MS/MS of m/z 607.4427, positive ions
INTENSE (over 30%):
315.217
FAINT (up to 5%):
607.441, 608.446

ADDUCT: [2M+Na]+
FORMULA: C16H28N4O
PRECURSOR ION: C32H56N8NaO2+
INSTRUMENT: Bruker timsTOF Pro 2
COLLISION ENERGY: 20 eV
CCS: 240.4
